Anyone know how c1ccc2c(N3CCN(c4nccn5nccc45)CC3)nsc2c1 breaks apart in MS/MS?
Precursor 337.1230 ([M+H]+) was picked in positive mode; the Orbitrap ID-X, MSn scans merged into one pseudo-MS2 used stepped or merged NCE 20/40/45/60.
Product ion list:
56.0494 / 4% C3H6N+, 64.0181 / 5% C4H2N+, 66.0337 / 3% C4H4N+, 81.0446 / 3% C4H5N2+, 93.0446 / 5%, 106.0398 / 5%, 107.0602 / 7%, 109.0105 / 4%, 134.0058 / 5% C7H4NS+, 134.0711 / 12%, 136.0214 / 4% C7H6NS+, 161.0821 / 100% C8H9N4+, 177.0482 / 33% C9H9N2S+, 187.0978 / 6% C10H11N4+, 203.0638 / 3% C11H11N2S+, 337.1225 / 60% C17H17N6S+
